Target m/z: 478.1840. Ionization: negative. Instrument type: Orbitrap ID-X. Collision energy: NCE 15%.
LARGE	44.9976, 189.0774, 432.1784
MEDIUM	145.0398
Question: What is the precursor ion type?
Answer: [M+HCOO]-
Question: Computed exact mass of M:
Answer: 433.1862
Question: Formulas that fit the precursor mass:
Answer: C14H27N9O5S (+0.5 ppm), C22H23N7O3 (-1.0 ppm), C15H34ClFN5O2PS (+3.4 ppm); 72 CHNOPSFCl formulas within 5 ppm
Question: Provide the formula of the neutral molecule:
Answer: C22H23N7O3
Question: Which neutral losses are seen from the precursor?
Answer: CH2O2 (formic acid from the adduct) to 432.1784
Question: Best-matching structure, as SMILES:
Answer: Cc1cc(C)n(-c2ccc(=O)n(CCNC(=O)CCn3cnc4ccccc4c3=O)n2)n1
